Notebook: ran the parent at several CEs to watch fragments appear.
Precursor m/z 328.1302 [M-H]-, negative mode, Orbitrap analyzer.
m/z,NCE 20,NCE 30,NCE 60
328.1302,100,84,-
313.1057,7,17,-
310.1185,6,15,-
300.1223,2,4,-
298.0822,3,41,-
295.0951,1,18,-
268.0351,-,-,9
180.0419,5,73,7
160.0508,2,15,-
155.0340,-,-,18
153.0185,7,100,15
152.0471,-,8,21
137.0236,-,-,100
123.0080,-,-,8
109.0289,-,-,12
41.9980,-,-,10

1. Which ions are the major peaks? 313.1057 C16H15N3O4-; 310.1185 C17H16N3O3-; 298.0822 C15H12N3O4-; 295.0951 C16H13N3O3-; 160.0508 C8H6N3O-; 41.9980 CNO-
2. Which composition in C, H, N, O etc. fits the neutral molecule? C17H19N3O4
3. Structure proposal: COc1cc(C(=O)NN=C(C)c2cccnc2)cc(OC)c1OC
